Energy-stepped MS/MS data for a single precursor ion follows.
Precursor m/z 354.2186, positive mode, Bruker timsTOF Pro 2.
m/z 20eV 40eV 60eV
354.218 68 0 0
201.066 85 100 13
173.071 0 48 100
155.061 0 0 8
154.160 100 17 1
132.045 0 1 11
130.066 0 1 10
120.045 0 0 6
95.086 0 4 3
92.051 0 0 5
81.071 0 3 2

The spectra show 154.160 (C10H20N+) as the strongest signal at low energy, with 173.071 (C10H9N2O+) taking its place at high energy.
Q: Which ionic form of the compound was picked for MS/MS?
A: [M+H]+
Q: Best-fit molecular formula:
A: C21H27N3O2
Q: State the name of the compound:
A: 2-{3-[2-(cyclopentylmethyl)pyrrolidin-1-yl]-3-oxopropyl}-3,4-dihydroquinazolin-4-one
Q: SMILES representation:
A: O=C(CCc1nc2ccccc2c(=O)[nH]1)N1CCCC1CC1CCCC1
